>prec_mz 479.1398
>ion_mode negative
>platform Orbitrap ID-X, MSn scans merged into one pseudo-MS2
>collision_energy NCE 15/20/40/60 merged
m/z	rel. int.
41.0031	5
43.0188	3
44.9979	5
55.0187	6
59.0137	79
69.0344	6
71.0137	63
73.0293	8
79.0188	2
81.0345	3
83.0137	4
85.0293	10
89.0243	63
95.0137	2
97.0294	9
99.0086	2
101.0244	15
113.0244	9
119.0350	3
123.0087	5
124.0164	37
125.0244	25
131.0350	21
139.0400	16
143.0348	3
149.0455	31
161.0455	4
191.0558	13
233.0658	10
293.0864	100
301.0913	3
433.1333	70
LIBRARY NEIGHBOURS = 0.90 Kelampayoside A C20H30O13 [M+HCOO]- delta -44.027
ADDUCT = [M+HCOO]-
CANDIDATE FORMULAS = C18H26O12 (-1.9 ppm), C20H29ClFO5P (-2.1 ppm), C13H25F6N2O5P (+2.5 ppm), C13H23FN10O2S2 (-3.4 ppm), C19H21F2N6O2P (-3.6 ppm); 115 CHNOPSFCl formulas within 5 ppm
FORMULA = C18H26O12
PRECURSOR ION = C19H27O14-
FRAGMENTS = 433.1333 C18H25O12-, 293.0864 C11H17O9-, 59.0137 C2H3O2-
SMILES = COc1cc(OC2OC(COC3OCC(O)C(O)C3O)C(O)C(O)C2O)ccc1O
NAME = 2-(4-Hydroxy-3-methoxyphenoxy)-6-[(3,4,5-trihydroxyoxan-2-yl)oxymethyl]oxane-3,4,5-triol
REPORTED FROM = Atractylodes lancea, Atractylodes japonica
